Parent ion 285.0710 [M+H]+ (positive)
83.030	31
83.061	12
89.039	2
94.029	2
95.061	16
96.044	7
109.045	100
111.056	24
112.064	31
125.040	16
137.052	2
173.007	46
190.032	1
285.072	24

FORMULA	C12H13FN2O3S
FRAGMENTS	173.007 C7H6FO2S+; 112.064 C5H8N2O+; 109.045 C7H6F+
SMILES	Cc1cccc(F)c1S(=O)(=O)NCCc1cnoc1
INSTRUMENT	Bruker timsTOF Pro 2
COLLISION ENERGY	20/40/60 eV combined
CCS	161.0
